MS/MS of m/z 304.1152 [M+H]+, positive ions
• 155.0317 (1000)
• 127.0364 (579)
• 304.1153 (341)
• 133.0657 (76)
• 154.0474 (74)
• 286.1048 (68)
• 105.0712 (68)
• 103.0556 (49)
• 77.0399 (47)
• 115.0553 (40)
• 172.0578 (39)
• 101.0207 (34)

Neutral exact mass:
303.1071
Possible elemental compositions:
C12H13N7O3 (-0.2 ppm), C12H18F5NS (-0.3 ppm), C17H15F2NO2 (+2.8 ppm), C14H19F2NO2S (-8.4 ppm); 40 CHNOPSFCl formulas within 10 ppm
Which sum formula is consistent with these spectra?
C17H15F2NO2
Precursor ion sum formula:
C17H16F2NO2+
Which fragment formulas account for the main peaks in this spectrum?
155.0317 C8H5F2O+, 154.0474 C8H6F2N+, 127.0364 C7H5F2+
How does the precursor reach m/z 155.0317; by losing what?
C9H11NO
Substructure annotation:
amide; benzene ring
Enter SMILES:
O=C(NC1(c2ccccc2)COC1)c1ccc(C(F)F)cc1
Instrument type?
Bruker timsTOF Pro 2
Collision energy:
stepped 20/40/60 eV
CCS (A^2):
170.2
